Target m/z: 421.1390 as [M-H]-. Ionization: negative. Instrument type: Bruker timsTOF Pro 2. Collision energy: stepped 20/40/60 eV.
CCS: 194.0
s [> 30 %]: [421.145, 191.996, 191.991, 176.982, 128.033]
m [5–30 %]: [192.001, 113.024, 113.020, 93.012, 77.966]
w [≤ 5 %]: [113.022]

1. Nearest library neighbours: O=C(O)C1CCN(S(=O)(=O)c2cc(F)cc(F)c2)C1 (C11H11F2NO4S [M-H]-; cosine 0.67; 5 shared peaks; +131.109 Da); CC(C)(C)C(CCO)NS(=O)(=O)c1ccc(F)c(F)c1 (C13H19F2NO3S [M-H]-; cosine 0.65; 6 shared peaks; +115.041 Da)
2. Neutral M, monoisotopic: 422.1476
3. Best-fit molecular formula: C21H24F2N2O3S
4. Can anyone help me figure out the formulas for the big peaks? 176.982 C6H3F2O2S-; 113.022 C6H3F2-; 77.966 NO2S-
5. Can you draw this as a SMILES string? O=C(NCCCc1ccccc1)C1CCN(S(=O)(=O)c2ccc(F)c(F)c2)CC1
